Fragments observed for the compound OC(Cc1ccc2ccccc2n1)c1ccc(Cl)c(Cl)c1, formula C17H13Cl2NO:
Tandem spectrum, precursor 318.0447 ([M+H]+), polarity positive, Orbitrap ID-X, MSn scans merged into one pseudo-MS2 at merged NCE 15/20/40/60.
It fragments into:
- Major (above 30% of base peak): 128.049 [C9H6N+]	264.057 [C17H11ClN+]	300.034 [C17H12Cl2N+]	318.044 [C17H14Cl2NO+]
- Moderate (5-30%): 146.060	228.081 [C17H10N+]	229.089 [C17H11N+]	265.065 [C17H12ClN+]	285.011
- Minor (below 5%): 230.096 [C17H12N+]
